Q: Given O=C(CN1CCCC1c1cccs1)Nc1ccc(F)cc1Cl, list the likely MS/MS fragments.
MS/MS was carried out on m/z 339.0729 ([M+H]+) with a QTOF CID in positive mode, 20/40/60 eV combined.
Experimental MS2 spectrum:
82.065 81 = C5H8N+, 91.055 95, 97.011 758 = C5H5S+, 103.055 214, 104.062 96, 111.026 106 = C6H7S+, 135.027 117 = C8H7S+, 137.042 1000 = C8H9S+, 166.069 357, 241.054 65 = C11H11ClFN2O+, 241.096 65, 255.070 415 = C12H13ClFN2O+, 339.073 261 = C16H17ClFN2OS+
Ion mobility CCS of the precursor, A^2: 175.7
